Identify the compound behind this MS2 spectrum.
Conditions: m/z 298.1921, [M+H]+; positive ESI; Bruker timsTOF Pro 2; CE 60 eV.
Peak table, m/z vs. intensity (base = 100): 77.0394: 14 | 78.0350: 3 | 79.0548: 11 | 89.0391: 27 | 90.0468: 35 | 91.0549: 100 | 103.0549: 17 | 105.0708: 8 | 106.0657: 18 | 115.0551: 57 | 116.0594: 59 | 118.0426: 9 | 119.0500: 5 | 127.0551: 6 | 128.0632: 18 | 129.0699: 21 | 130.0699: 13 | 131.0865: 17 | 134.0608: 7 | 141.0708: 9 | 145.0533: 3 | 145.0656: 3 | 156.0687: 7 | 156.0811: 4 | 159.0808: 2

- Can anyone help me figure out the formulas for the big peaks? 156.0687 C10H8N2+; 106.0657 C7H8N+; 103.0549 C8H7+; 91.0549 C7H7+; 90.0468 C7H6+; 89.0391 C7H5+; 79.0548 C6H7+; 77.0394 C6H5+
- Loss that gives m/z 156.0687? C8H16NO
- Peaks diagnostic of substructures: 91.0549 = benzyl/tropylium, 77.0394 = phenyl
- What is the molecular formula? C18H23N3O
- Anyone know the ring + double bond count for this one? 9
- Contained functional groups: amide, benzene ring, imidazole
- Name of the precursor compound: 3-[(1H-imidazol-1-yl)methyl]-N-(2,2,3,3-tetramethylcyclopropyl)benzamide
- Identify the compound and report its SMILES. CC1(C)C(NC(=O)c2cccc(Cn3ccnc3)c2)C1(C)C
